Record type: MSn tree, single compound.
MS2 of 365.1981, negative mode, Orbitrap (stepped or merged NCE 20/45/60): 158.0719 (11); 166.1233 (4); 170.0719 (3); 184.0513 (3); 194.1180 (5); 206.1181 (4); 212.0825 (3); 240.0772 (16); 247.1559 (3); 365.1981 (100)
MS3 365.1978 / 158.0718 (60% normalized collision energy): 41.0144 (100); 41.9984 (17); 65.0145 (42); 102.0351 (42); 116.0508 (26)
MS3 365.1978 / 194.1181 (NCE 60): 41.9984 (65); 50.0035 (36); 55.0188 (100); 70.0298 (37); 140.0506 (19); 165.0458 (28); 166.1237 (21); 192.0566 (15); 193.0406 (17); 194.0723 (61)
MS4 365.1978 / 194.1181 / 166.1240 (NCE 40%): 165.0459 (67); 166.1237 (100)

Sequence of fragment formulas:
C21H25N4O2-, minus C12H17NO2 gives C9H8N3-
C21H25N4O2-, minus C10H9N3 gives C11H16NO2-, minus CO gives C10H16NO-
Adduct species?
[M-H]-
Determine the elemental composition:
C21H26N4O2
Deduced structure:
C1(C(=O)Nc2cn[nH]c2-c2ccccc2)CC(=O)N(C2CCC(C)CC2)C1
